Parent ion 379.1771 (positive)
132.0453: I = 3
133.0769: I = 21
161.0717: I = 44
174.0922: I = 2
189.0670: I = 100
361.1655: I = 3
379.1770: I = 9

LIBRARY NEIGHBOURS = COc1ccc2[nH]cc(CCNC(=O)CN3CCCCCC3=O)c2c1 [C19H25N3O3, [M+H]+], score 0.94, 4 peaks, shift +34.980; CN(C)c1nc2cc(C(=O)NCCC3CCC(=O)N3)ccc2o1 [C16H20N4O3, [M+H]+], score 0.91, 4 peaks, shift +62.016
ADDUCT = [M+H]+
FORMULA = C21H22N4O3
FRAGMENTS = 361.1655 C21H21N4O2+; 189.0670 C10H9N2O2+; 161.0717 C9H9N2O+; 133.0769 C8H9N2+
SMILES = C1(NC(=O)c2ccc3oc(N(C)C)nc3c2)CC(C)N(c2ccccc2)C1=O
NAME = 2-(dimethylamino)-N-(5-methyl-2-oxo-1-phenylpyrrolidin-3-yl)-1,3-benzoxazole-5-carboxamide
INSTRUMENT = Bruker timsTOF Pro 2
COLLISION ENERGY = stepped 20/40/60 eV
CCS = 198.8
